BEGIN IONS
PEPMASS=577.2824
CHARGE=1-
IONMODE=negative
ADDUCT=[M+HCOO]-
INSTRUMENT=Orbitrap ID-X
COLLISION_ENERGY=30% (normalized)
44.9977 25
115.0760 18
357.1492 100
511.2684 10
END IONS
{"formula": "C30H41FO7", "fragments": "511.2684 C30H39O7-; 115.0760 C6H11O2-; 44.9977 CHO2-", "name": "Triamcinolone hexacetonide", "smiles": "CC(C)(C)CC(=O)OCC(=O)C12OC(C)(C)OC1CC1C3CCC4=CC(=O)C=CC4(C)C3(F)C(O)CC12C"}
